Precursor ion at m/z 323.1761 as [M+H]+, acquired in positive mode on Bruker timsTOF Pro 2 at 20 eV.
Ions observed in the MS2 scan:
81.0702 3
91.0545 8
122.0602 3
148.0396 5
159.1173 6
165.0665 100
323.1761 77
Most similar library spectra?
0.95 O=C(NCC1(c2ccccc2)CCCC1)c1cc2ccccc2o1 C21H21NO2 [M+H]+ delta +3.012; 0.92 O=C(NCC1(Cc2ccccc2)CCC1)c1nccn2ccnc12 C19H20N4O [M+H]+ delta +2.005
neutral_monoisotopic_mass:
322.1681
Molecular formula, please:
C20H22N2O2
For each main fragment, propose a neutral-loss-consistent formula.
165.0665 C8H9N2O2+, 159.1173 C12H15+, 148.0396 C8H6NO2+, 91.0545 C7H7+
Resolved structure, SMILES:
NC(=O)c1cccc(C(=O)NC2CCC(c3ccccc3)CC2)c1
